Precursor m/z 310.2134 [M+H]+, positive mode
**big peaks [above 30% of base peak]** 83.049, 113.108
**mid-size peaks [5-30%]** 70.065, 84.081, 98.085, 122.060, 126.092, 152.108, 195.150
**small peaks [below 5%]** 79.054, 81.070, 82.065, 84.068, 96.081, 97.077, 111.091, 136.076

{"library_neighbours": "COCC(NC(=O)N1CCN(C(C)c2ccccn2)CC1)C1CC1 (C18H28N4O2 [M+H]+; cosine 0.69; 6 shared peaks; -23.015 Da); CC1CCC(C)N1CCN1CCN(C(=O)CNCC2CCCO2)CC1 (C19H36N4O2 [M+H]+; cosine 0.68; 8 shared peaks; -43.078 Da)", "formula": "C16H27N3O3", "smiles": "CC1CC1C(=O)N1CCN(C(C)C(=O)N2CCOCC2)CC1", "instrument": "Bruker timsTOF Pro 2", "collision_energy": "60 eV", "ccs": "180.9"}
